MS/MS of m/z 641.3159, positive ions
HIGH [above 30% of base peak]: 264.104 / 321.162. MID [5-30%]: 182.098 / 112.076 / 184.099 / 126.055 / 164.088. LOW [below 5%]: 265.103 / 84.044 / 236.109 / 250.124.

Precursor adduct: [2M+H]+. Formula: C17H21FN2O3. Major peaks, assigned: 164.088 C10H11FN+, 126.055 C6H8NO2+, 112.076 C6H10NO+. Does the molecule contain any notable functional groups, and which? amide, lactam, benzene ring, morpholine, aryl fluoride. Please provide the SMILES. CCN1CC(C(=O)N2CCOC(c3cccc(F)c3)C2)CC1=O. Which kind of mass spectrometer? Bruker timsTOF Pro 2. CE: 60 eV. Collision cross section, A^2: 243.7.
